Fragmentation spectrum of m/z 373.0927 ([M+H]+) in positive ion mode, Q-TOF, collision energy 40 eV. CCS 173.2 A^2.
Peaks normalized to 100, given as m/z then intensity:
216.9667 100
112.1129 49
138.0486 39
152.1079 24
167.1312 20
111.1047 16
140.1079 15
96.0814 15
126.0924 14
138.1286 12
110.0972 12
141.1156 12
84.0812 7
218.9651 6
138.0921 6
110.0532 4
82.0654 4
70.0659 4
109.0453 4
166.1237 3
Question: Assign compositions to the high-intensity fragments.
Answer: 216.9667 C8H7BrFO+, 167.1312 C10H17NO+, 138.0486 C8H7FO+, 112.1129 C7H14N+, 111.1047 C7H13N+
Question: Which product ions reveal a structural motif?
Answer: 84.0812 = tetrahydropyridinium (piperidine type)
Question: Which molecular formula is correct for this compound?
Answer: C16H22BrFN2O2
Question: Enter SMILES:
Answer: O=C(C(C)Oc1ccc(F)cc1Br)N1CCCC(C(C)N)C1
